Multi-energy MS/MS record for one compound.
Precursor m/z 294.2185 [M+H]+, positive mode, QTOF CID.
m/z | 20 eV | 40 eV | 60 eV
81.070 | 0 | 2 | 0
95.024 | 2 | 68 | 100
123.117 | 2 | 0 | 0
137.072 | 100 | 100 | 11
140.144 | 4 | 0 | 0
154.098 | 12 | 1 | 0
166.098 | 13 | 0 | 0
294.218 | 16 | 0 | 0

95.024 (C4H3N2O+) becomes the base peak at high energy, while 137.072 (C7H9N2O+) holds that role at low energy.
Which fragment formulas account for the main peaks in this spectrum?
166.098 C8H12N3O+, 154.098 C7H12N3O+, 137.072 C7H9N2O+, 95.024 C4H3N2O+
Formula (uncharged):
C16H27N3O2
What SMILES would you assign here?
CCCn1cc(C(=O)NCC2CCOC2C(C)(C)C)cn1
Title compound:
N-{[(2S,3R)-2-tert-butyloxolan-3-yl]methyl}-1-propyl-1H-pyrazole-4-carboxamide
